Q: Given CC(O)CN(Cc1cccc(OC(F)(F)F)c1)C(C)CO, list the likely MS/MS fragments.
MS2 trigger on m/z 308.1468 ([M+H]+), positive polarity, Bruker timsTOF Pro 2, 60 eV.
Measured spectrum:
strong (>30%): 109.0453 83.0292 175.0373 [C8H6F3O+]
medium (5-30%): 68.9947 [CF3+] 89.0388 [C7H5+]
weak (<5%): 78.0465 [C6H6+] 106.0416 [C7H6O+]
CCS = 164.8
